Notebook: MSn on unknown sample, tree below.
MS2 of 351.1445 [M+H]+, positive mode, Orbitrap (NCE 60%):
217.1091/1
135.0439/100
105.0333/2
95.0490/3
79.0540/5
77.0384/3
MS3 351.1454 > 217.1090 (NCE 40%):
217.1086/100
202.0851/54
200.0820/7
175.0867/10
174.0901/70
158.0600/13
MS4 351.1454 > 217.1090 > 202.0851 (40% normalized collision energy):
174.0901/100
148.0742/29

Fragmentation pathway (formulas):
C19H19N4O3+ -(C8H6O2)-> C11H13N4O+ -(CH3)-> C10H10N4O+
Composition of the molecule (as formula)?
C19H18N4O3
Elucidated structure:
COc1cccc(-c2cc(NCc3ccc4c(c3)OCO4)nc(N)n2)c1
